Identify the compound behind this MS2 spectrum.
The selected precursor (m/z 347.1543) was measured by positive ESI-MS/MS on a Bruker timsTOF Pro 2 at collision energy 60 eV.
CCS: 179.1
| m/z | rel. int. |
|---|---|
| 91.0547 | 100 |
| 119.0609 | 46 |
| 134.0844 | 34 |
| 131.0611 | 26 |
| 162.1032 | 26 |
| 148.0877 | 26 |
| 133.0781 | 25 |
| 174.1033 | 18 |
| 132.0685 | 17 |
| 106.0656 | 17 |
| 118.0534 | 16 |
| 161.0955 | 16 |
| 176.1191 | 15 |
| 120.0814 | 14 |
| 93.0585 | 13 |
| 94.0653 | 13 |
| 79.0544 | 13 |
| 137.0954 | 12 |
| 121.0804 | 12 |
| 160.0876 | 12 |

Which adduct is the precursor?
[M+H]+
Determine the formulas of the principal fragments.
134.0844 C8H10N2+; 119.0609 C7H7N2+; 91.0547 C7H7+
Peak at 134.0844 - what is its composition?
C8H10N2+
Neutral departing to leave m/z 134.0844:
C9H13N2O2S
Formula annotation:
C17H22N4O2S
Groups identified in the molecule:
aniline nitrogen, sulfonamide, benzene ring, pyrrolidine
Suggested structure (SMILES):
c1cc(N(C)C)nnc1C1CCCN1S(=O)(=O)c1ccccc1C
